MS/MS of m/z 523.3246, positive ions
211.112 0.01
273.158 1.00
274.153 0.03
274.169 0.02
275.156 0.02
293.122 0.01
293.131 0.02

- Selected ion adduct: [2M+Na]+
- Composition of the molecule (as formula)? C14H22N2O2
- What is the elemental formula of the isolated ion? C28H44N4NaO4+
- Unsaturation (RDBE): 5
- MS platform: Bruker timsTOF Pro 2
- Which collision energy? 20 eV
- Collision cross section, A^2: 240.2
